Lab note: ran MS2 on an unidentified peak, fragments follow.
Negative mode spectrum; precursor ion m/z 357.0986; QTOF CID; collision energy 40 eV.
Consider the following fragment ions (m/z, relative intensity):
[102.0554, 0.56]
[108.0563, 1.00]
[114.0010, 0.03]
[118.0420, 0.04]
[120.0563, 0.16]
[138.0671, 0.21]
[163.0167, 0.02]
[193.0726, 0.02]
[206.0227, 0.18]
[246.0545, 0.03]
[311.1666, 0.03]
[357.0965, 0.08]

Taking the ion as [M-H]-, the neutral mass is 357.0986 + 1.0073 = 358.1059 Da.
10 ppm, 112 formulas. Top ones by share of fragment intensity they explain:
C12H18N6O5S -0.2 ppm, 99%
C12H24ClN2O6P -0.5 ppm, 99%
C10H12F2N10O3 -0.9 ppm, 99%
C15H14F4N4O2 +1.6 ppm, 99%
C13H11FN10O2 +2.3 ppm, 99%
Tied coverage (C15H14F4N4O2 / C12H18N6O5S). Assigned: C15H14F4N4O2 | +1.6 ppm | RDBE 9
The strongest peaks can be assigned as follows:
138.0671 C6H8N3O-, loss of C9H5F4NO
120.0563 C6H6N3-, loss of C9H7F4NO2
108.0563 C5H6N3-, loss of C10H7F4NO2
Each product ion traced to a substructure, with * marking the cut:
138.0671 *C1CCOC1c1ncn[nH]1
Best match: O=C(NCC1CCOC1c1ncn[nH]1)c1ccc(F)c(C(F)(F)F)c1 [C15H14F4N4O2]
